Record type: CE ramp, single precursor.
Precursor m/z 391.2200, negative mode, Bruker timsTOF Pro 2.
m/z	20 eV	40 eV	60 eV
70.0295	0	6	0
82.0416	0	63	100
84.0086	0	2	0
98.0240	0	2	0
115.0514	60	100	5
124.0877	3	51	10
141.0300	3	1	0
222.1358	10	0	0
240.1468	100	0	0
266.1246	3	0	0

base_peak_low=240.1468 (C10H18N5O2-); base_peak_high=82.0416 (C3H4N3-)
Adduct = [M-H]-
Fragments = 240.1468 C10H18N5O2-; 222.1358 C10H16N5O-; 124.0877 C6H10N3-; 115.0514 C4H7N2O2-; 82.0416 C3H4N3-
Formula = C17H28N8O3
Smiles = n1(C(C)C)nccc1NC(=O)NCC(O)CNC(=O)Nc1ccnn1C(C)C
